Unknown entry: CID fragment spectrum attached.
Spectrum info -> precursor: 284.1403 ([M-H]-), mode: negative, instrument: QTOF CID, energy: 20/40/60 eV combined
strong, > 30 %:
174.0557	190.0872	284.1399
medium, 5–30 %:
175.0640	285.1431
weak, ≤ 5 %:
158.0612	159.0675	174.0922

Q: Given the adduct [M-H]-, what is the neutral mass? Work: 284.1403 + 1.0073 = 285.1476 Da.
We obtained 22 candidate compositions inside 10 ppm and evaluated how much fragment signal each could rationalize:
C16H19N3O2 -0.5 ppm, 94%
C7H21FN7O2P -0.9 ppm, 96%
C8H21ClFN7O -1.5 ppm, 94%
C9H24N3O5P +7.8 ppm, 94%
Tie-break: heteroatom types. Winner C16H19N3O2 (-0.5 ppm, RDBE 9); runner-up C7H21FN7O2P needs more element kinds.
Proposed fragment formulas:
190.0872 C11H12NO2-, loss of C5H6N2
175.0640 C10H9NO2-, loss of C6H9N2
174.0557 C10H8NO2-, loss of C6H10N2
Taken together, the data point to Cc1cnc(C(=O)Nc2cc(C(C)(C)C)ccc2O)cn1 (C16H19N3O2).
